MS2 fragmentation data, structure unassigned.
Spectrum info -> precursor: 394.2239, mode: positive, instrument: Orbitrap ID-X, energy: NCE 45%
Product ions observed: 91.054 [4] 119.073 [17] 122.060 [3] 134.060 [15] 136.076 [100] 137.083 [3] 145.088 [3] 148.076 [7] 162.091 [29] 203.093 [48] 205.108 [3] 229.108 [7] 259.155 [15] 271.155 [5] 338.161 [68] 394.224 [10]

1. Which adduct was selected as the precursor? [M+H]+
2. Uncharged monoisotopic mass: 393.2165
3. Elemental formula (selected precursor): C22H28N5O2+
4. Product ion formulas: 338.161 C18H20N5O2+; 203.093 C10H11N4O+; 136.076 C8H10NO+
5. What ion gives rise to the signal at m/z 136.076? C8H10NO+
6. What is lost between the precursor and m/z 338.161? C4H8
7. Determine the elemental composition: C22H27N5O2
8. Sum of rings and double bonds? 12
9. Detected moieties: phenol; aniline nitrogen; benzene ring; piperazine
10. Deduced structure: CCC(C)n1ncn(-c2ccc(N3CCN(c4ccc(O)cc4)CC3)cc2)c1=O
